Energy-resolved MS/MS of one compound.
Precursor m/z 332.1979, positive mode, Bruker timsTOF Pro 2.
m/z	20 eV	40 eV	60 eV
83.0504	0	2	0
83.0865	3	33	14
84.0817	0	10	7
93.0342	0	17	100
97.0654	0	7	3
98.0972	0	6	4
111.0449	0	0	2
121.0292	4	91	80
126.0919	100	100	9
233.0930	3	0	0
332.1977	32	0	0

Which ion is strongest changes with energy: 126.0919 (C7H12NO+) at the low end, 93.0342 (C6H5O+) at the high end.
Adduct: [M+H]+
Fragments: 126.0919 C7H12NO+, 121.0292 C7H5O2+, 93.0342 C6H5O+, 84.0817 C5H10N+, 83.0865 C6H11+
Formula: C18H25N3O3
Smiles: CC1CCN(C(=O)N2CCN(C(=O)c3cccc(O)c3)CC2)CC1
